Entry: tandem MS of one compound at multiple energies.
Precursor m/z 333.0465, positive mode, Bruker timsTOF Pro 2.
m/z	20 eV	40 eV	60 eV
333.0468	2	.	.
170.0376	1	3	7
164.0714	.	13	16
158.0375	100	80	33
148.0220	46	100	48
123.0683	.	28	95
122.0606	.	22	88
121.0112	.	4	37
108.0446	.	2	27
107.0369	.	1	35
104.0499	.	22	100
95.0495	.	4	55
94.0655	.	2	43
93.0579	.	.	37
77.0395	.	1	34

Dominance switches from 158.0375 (C7H9ClNO+) to 104.0499 (C7H6N+) across the collision energy range.
Precursor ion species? [M+H]+. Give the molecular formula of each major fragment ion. 164.0714 C9H10NO2+, 158.0375 C7H9ClNO+, 148.0220 C8H6NS+, 122.0606 C7H8NO+, 121.0112 C7H5S+, 108.0446 C6H6NO+, 104.0499 C7H6N+, 94.0655 C6H8N+. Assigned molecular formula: C16H13ClN2O2S. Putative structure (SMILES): COc1ccc(Cl)c(NC(=O)CSc2ccc(C#N)cc2)c1.
